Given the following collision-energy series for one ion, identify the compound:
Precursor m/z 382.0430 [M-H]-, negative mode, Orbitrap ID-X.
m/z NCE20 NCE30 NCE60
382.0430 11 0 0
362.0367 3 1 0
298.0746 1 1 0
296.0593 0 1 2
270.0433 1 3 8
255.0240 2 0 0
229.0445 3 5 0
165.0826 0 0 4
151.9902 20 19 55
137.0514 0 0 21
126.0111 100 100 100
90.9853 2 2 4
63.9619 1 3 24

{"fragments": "151.9902 C7H3ClNO-, 137.0514 C7H6FN2-, 63.9619 O2S-", "formula": "C16H15ClFN3O3S", "smiles": "O=C(Cc1ccc(Cl)cn1)Nc1cc(N2CCCS2(=O)=O)ccc1F"}
